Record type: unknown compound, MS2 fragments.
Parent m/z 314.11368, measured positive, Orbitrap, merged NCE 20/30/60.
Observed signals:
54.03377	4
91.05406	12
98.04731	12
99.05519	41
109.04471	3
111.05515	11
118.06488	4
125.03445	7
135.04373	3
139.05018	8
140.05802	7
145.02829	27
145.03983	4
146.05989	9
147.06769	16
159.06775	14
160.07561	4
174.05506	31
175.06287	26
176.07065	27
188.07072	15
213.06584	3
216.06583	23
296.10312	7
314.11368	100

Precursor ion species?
[M+H]+
Neutral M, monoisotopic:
313.1063
What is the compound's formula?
C16H15N3O4
rdbe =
11
Groups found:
amide; benzene ring; pyridine
Elucidated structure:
Cc1cc(NC(=O)COc2cccc3c(=O)n(C)ccc23)no1
